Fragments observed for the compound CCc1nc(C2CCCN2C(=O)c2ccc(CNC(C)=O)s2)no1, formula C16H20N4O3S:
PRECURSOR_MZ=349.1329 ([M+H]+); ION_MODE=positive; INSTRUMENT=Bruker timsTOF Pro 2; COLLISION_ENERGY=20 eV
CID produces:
{"msms": [[182.028,100,"C8H8NO2S+"],[349.133,14,"C16H21N4O3S+"],[290.097,8,"C14H16N3O2S+"],[251.083,6],[184.023,5],[278.098,4,"C13H16N3O2S+"],[183.027,4],[194.095,3]]}
